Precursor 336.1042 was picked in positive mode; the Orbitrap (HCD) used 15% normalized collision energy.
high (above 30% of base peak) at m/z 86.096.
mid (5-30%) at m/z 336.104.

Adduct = [M+H]+
Formula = C15H18ClN5S
Smiles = CCN(CC)Cc1nnc2sc(Cc3ccc(Cl)cc3)nn12
